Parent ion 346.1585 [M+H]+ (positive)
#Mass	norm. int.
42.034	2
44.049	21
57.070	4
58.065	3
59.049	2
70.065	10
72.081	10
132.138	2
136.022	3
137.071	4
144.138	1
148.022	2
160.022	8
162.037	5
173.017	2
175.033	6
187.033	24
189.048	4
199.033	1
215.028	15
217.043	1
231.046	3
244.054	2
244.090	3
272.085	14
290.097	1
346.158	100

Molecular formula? C18H23N3O2S
Major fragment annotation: 215.028 C11H7N2OS+; 187.033 C10H7N2S+; 44.049 C2H6N+
Is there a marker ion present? 57.070 = butyl cation
Can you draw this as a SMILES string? O=C1CN(CCCOCCCC)C(N)=C1c1nc2ccccc2s1
Give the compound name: (Chimeric precursor selection)
Which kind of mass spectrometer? Orbitrap ID-X
CE: NCE 20/45/60 merged
